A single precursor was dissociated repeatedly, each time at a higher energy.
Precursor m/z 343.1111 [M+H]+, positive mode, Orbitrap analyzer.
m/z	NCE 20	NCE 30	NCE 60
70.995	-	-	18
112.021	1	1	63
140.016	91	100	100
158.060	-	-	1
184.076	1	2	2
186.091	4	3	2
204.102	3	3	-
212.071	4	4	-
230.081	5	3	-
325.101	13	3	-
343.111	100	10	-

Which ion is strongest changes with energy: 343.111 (C18H19N2O3S+) at the low end, 140.016 (C6H6NOS+) at the high end.
1. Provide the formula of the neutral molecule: C18H18N2O3S
2. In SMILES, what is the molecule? Cc1nc(C)c(C(=O)N2CCCC3(C2)OC(=O)c2ccccc23)s1
